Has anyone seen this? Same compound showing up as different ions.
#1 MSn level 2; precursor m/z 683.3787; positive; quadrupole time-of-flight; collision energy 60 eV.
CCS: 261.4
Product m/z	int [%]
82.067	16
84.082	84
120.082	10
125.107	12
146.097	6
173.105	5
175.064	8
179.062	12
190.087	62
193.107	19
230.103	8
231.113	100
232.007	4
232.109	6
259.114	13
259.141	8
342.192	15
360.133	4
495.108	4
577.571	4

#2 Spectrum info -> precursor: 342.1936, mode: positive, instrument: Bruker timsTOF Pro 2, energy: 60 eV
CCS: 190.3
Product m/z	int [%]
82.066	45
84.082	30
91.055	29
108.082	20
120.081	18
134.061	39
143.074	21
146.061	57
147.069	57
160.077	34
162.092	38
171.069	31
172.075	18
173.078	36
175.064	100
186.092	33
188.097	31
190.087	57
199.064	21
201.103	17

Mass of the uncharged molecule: 341.1857 from 683.3787 as [2M+H]+; 341.1863 from 342.1936 as [M+H]+.
FORMULA	C18H23N5O2
FRAGMENTS	from the [M+H]+ precursor, 175.064 C8H7N4O+, 147.069 C7H7N4+, 146.061 C9H8NO+, 134.061 C8H8NO+, 82.066 C5H8N+
SMILES	Cc1ccc2c(c1)OCCN2C(=O)c1nnn(C2CCNCC2)c1C
